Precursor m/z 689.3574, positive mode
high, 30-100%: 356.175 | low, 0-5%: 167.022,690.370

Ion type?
[2M+Na]+
MolecularFormula:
C21H23N3O
Proposed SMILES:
CCCN(C(=O)c1cccc2cn[nH]c12)C1CCc2ccccc2C1
MS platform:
Bruker timsTOF Pro 2
Collision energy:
20/40/60 eV combined
Collision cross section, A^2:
245.4
